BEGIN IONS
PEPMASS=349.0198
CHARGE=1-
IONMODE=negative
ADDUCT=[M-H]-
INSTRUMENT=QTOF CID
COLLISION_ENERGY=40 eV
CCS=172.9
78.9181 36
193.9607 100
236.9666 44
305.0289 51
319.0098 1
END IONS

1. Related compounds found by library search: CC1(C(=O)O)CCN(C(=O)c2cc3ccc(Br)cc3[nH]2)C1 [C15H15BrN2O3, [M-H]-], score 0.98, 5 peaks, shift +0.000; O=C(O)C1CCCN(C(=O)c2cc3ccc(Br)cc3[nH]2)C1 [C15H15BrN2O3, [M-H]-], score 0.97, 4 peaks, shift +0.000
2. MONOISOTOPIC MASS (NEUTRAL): 350.0266
3. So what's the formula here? C15H15BrN2O3
4. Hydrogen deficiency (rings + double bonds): 9
5. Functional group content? carboxylic acid, amide, benzene ring, indole, pyrrolidine, aryl bromide
6. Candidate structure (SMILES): CC1(C(=O)O)CCN(C(=O)c2cc3cc(Br)ccc3[nH]2)C1
